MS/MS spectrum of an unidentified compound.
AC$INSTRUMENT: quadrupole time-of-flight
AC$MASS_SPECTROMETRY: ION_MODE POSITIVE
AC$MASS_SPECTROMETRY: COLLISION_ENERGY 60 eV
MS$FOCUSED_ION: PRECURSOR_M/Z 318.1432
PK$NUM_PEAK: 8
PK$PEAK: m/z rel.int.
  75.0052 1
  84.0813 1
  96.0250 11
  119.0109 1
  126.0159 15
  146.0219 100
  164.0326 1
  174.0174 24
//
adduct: [M+H]+
formula: C14H18F3N3O2
smiles: CC(O)CN1CCN(C(=O)c2ccc(C(F)(F)F)nc2)CC1
